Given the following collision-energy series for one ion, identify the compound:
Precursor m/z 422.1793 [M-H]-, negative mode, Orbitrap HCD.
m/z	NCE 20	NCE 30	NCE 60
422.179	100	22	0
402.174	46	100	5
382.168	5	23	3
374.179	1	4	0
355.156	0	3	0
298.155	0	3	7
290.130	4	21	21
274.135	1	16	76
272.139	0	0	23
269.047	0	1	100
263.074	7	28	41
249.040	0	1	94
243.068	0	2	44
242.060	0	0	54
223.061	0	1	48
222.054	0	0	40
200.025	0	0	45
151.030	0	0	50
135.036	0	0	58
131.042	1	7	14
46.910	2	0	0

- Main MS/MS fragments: 402.174 C20H22F2N5O2-, 382.168 C20H21FN5O2-, 272.139 C15H18N3O2-, 135.036 C7H4FN2-, 131.042 C5H5F2N2-
- Which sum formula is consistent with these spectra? C20H24F3N5O2
- What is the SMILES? CC1CCCCN1CC(=O)Nc1ccc(F)c(NC(=O)c2cnn(C)c2C(F)F)c1
